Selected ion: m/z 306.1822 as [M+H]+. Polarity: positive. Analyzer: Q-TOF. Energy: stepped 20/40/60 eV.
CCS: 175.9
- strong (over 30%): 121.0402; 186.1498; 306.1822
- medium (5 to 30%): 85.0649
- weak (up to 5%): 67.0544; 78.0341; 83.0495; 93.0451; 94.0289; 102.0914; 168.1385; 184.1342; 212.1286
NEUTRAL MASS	305.1739
PRECURSOR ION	C16H24N3O3+
FRAGMENTS	186.1498 C10H20NO2+; 121.0402 C6H5N2O+; 102.0914 C5H12NO+; 85.0649 C5H9O+; 78.0341 C5H4N+
FORMULA	C16H23N3O3
RDBE	7
SMILES	O=C(Nc1cccnc1)N(CC1CCCO1)CC1CCCO1
